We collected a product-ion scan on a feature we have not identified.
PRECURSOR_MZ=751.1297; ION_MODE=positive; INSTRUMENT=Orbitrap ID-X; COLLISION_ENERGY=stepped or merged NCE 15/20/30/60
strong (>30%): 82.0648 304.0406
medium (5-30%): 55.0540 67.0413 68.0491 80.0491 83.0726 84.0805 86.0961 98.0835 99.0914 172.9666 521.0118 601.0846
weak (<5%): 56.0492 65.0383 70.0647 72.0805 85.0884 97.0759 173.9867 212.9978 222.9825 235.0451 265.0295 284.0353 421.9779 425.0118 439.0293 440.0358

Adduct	[M+H]+
Formula	C33H31Cl2F3N6O3S2
Smiles	O=C(NN1CCCCC1)c1nn(-c2ccc(Cl)cc2Cl)c(-c2ccc(C#Cc3ccc(C(F)(F)F)cc3)s2)c1CNS(=O)(=O)N1CCCC1
Name	CB1-IN-1
